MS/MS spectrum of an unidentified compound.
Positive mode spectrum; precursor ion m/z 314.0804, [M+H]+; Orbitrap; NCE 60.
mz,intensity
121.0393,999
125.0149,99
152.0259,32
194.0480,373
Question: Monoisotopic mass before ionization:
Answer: 313.0730
Question: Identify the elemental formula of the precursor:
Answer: C15H13ClN5O+
Question: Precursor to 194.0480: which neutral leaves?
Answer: C6H4N2O
Question: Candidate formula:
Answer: C15H12ClN5O
Question: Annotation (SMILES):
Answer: Cc1nc(C(=O)Nc2cccnc2)nn1-c1cccc(Cl)c1
